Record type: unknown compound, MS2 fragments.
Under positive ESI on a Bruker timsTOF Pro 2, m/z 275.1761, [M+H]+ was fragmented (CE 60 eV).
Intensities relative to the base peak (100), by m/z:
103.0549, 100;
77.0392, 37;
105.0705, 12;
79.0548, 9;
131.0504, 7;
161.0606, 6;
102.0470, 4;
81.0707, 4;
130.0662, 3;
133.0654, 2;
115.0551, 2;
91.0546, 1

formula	C16H22N2O2
name	N-[1-(aminomethyl)cyclopentyl]-3,4-dihydro-1H-2-benzopyran-5-carboxamide
smiles	C1CCCC1(CN)NC(=O)c1cccc2c1CCOC2
